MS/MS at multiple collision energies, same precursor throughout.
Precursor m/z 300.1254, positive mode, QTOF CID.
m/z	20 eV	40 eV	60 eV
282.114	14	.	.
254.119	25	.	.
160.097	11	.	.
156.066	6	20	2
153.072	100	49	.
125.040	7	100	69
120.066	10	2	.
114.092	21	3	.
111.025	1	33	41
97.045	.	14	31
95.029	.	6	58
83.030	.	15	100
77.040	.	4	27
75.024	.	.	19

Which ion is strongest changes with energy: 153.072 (C9H10FO+) at the low end, 83.030 (C5H4F+) at the high end.
ADDUCT	[M+H]+
FORMULA	C14H18FNO5
NAME	(2S,3R)-2-[2-(2-fluorophenoxy)butanamido]-3-hydroxybutanoic acid
SMILES	CCC(Oc1ccccc1F)C(=O)NC(C(=O)O)C(C)O
